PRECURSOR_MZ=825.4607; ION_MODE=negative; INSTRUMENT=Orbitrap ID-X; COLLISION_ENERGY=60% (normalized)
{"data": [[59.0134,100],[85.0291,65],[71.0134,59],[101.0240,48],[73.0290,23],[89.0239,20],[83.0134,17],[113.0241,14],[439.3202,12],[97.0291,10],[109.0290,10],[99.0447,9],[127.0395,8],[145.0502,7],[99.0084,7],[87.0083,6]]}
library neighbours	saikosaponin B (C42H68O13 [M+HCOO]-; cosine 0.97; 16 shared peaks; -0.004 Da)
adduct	[M+HCOO]-
neutral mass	780.4660
formula	C42H68O13
precursor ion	C43H69O15-
fragments	113.0241 C5H5O3-, 101.0240 C4H5O3-, 89.0239 C3H5O3-, 85.0291 C4H5O2-, 83.0134 C4H3O2-, 73.0290 C3H5O2-, 71.0134 C3H3O2-, 59.0134 C2H3O2-
np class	Terpenoids / Triterpenoids
smiles	CC1OC(OC2CCC3(C)C(CCC4(C)C3C=CC35OCC6(CCC(C)(C)CC63)C(O)CC45C)C2(C)CO)C(O)C(OC2OC(CO)C(O)C(O)C2O)C1O
main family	Apiaceae
